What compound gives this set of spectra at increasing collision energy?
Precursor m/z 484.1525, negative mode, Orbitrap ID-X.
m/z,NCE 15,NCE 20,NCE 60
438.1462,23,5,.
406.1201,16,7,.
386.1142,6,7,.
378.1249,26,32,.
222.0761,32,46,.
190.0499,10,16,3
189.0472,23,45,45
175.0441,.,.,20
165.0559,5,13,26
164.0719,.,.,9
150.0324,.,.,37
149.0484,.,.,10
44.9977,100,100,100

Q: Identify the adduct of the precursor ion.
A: [M+HCOO]-
Q: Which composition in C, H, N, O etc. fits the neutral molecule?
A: C23H22FN3O5
Q: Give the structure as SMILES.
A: c1cc(-c2ccc(=O)n(CCNC(=O)COc3ccc(C(C)=O)cc3OC)n2)ccc1F
